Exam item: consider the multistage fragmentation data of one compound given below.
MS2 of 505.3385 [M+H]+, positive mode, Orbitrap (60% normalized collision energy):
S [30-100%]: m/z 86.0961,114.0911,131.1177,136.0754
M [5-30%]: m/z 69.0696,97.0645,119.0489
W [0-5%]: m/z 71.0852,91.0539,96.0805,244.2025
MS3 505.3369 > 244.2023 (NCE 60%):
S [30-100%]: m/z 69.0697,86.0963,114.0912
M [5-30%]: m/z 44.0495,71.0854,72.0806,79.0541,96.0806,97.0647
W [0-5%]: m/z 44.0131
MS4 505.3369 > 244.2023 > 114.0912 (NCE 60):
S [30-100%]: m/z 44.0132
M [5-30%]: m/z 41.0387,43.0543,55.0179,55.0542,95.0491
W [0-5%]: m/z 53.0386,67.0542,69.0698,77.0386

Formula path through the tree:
C27H45N4O5+ -(C15H19NO3)-> C12H26N3O2+ -(C6H14N2O)-> C6H12NO+
Formula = C27H44N4O5
Name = dihexa
Smiles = CCCCCC(=O)NC(Cc1ccc(O)cc1)C(=O)NC(C(=O)NCCCCCC(N)=O)C(C)CC
